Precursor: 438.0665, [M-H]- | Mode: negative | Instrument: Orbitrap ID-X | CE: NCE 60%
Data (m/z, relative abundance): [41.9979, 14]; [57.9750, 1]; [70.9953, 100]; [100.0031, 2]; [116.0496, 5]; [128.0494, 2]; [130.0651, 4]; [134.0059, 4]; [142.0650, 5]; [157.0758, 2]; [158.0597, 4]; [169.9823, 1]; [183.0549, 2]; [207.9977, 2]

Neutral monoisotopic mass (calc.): 439.0757
Interpreted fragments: 130.0651 C9H8N-, 116.0496 C8H6N-, 41.9979 CNO-
Formula: C22H18ClN3O3S
Can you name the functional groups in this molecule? carboxylic acid, amide, benzene ring, indole, thiazole, aryl chloride
Best-matching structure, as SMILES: Cc1nc(-c2ccccc2Cl)sc1C(=O)NC(Cc1c[nH]c2ccccc12)C(=O)O
